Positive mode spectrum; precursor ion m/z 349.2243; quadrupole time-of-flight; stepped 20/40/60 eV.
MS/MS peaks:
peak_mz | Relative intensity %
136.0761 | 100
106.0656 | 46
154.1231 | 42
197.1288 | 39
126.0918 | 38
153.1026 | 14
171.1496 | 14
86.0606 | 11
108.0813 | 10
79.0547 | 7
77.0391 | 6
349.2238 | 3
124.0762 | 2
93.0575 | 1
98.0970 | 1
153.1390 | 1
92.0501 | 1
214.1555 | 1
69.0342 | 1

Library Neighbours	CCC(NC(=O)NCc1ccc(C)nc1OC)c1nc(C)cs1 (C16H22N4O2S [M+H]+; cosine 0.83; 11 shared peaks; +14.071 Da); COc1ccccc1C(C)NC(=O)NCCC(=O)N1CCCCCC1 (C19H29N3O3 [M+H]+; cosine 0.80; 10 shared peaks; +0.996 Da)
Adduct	[M+H]+
Candidate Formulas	C18H28N4O3 (+2.5 ppm), C13H26F2N8O (-7.9 ppm), C15H29F5N2O (-8.6 ppm); 21 CHNOPSFCl formulas within 10 ppm
Formula	C18H28N4O3
Precursor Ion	C18H29N4O3+
Fragments	197.1288 C10H17N2O2+, 171.1496 C9H19N2O+, 154.1231 C9H16NO+, 153.1026 C8H13N2O+, 136.0761 C8H10NO+, 126.0918 C7H12NO+, 106.0656 C7H8N+, 86.0606 C4H8NO+
Smiles	CCC(CCNC(=O)NCc1ccc(C)nc1OC)N1CCCC1=O
